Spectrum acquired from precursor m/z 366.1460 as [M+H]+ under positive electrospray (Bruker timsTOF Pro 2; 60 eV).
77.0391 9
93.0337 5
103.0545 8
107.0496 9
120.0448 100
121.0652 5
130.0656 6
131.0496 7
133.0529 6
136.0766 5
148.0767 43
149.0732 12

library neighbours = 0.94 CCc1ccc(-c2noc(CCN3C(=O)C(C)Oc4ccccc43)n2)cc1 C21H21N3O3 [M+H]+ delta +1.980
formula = C20H19N3O4
fragments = 149.0732 C8H9N2O+; 148.0767 C9H10NO+; 133.0529 C8H7NO+; 131.0496 C9H7O+; 120.0448 C7H6NO+; 107.0496 C7H7O+; 103.0545 C8H7+; 77.0391 C6H5+
smiles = COc1cccc(-c2noc(CCN3C(=O)C(C)Oc4ccccc43)n2)c1
